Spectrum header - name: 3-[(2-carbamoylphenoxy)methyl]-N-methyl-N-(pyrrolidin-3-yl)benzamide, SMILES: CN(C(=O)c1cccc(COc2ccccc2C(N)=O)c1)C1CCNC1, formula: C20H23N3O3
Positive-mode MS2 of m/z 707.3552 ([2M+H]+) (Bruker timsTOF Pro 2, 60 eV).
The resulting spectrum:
strong (>30%): 119.049 150.092 217.134 337.155
medium (5-30%): 234.160 254.082 354.181
weak (<5%): 237.054
